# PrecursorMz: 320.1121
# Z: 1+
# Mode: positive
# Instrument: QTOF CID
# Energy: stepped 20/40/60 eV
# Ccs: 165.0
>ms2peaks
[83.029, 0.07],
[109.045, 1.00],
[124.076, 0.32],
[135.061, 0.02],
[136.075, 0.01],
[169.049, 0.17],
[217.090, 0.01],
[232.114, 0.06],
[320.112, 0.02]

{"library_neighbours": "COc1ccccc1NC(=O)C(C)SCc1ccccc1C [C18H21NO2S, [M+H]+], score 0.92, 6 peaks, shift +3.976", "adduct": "[M+H]+", "neutral_mass": "319.1042", "formula": "C17H18FNO2S", "fragments": "169.049 C9H10FS+, 124.076 C7H10NO+, 109.045 C7H6F+", "diagnostic_ions": "109.045 = fluorobenzyl", "rdbe": "9", "smiles": "COc1ccccc1NC(=O)C(C)SCc1ccccc1F"}
